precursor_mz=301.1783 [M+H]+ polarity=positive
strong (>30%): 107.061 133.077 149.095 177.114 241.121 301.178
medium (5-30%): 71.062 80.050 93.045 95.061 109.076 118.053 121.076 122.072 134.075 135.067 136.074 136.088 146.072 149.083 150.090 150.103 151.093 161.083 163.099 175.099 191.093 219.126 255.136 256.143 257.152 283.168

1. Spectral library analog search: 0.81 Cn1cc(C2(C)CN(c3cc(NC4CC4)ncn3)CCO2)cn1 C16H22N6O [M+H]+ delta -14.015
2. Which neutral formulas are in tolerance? C13H25N4O2P (-1.6 ppm), C15H20N6O (+3.9 ppm), C11H25FN2O6 (+4.5 ppm), C10H20F4N6 (+8.2 ppm); 21 CHNOPSFCl formulas within 10 ppm
3. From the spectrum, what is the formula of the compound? C15H20N6O
4. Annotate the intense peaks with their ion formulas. 241.121 C12H13N6+, 177.114 C9H13N4+, 150.103 C8H12N3+, 133.077 C8H9N2+, 107.061 C6H7N2+
5. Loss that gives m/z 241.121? C3H8O
6. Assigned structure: Cn1cc(C2CN(c3cc(NC4CC4)ncn3)CCO2)cn1
7. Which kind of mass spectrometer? Bruker timsTOF Pro 2
8. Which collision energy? 40 eV
9. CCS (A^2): 177.6
